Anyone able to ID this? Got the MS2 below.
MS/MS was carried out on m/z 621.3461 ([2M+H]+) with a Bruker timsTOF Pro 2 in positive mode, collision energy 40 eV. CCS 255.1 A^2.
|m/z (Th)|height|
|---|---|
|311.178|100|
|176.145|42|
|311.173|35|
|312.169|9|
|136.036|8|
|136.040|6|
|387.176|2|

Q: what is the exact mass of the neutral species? 310.1681
Ion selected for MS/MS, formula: C38H45N4O4+
Key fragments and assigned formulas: 176.145 C12H18N+; 136.040 C7H6NO2+
Formula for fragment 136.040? C7H6NO2+
Best-fit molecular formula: C19H22N2O2
Degree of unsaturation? 10
What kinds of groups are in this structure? amide; benzene ring; pyridine
Structure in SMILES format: Cc1cc(=O)c(C(=O)N2CCc3cc(C(C)(C)C)ccc32)c[nH]1
Molecule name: 5-(5-tert-butyl-2,3-dihydro-1H-indole-1-carbonyl)-2-methyl-1,4-dihydropyridin-4-one
